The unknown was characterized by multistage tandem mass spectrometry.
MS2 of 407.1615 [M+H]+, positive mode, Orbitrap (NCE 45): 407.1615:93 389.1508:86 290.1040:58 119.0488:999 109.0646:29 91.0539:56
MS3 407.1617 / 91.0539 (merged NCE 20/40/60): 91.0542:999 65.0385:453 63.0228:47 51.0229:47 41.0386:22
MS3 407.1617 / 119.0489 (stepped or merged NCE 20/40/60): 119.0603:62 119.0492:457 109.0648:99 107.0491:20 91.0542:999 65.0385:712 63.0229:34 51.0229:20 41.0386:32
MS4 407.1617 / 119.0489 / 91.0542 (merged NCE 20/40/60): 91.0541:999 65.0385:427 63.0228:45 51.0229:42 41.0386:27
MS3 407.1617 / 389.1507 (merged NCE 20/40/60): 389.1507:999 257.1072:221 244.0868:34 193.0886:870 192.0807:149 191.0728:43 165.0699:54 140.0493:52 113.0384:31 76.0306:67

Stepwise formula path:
C24H19N6O+, minus C17H12N6O gives C7H7+
C24H19N6O+, minus C16H12N6 gives C8H7O+, minus CO gives C7H7+
C24H19N6O+, minus H2O gives C24H17N6+
{"formula": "C24H18N6O", "smiles": "Cc1ccccc1C(=O)Nc1ccc(-c2ccc3nnc(-c4ccccn4)n3n2)cc1"}
